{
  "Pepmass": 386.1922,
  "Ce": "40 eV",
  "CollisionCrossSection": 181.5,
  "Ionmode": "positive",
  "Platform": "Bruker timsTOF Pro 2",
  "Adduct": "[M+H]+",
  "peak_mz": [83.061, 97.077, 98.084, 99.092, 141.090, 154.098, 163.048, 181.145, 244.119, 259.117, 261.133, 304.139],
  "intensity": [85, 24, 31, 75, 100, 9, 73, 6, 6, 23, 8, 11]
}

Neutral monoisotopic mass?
385.1838
What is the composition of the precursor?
C16H23F3N7O+
Top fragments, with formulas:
163.048 C6H6F3N2+; 99.092 C5H11N2+; 98.084 C5H10N2+; 97.077 C5H9N2+; 83.061 C4H7N2+
Propose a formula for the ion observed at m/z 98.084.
C5H10N2+
Which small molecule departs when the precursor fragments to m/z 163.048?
C10H17N5O
Elemental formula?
C16H22F3N7O
Calc. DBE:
8
Substructures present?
tertiary amine, urea, piperazine, imidazole, pyrazole, trifluoromethyl
Give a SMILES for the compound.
CN1CCN(C(=O)NCc2cn(C)nc2C(F)(F)F)CC1c1nccn1C
